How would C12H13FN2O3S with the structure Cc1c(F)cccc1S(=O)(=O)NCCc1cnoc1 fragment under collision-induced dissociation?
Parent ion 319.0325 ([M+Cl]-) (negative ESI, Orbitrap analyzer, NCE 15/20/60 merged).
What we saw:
strong (>30%): 283.056 [C12H12FN2O3S-] 188.018 [C7H7FNO2S-] 124.057
medium (5-30%): 255.061 [C11H12FN2O2S-] 78.973 [HNO2S-]
weak (<5%): 125.041 109.046 [C7H6F-] 79.981 [H2NO2S-] 77.965 [NO2S-]
